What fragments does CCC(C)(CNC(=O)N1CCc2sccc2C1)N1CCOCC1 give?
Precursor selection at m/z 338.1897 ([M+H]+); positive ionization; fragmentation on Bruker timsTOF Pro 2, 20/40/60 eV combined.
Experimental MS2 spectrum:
+++ (above 30% of base peak): 111.027; 148.022; 166.033; 251.122; 338.190. ++ (5-30%): 88.076; 123.027; 138.038; 139.022; 140.053; 151.009; 168.030; 199.145; 253.120. + (below 5%): 79.055; 104.050.
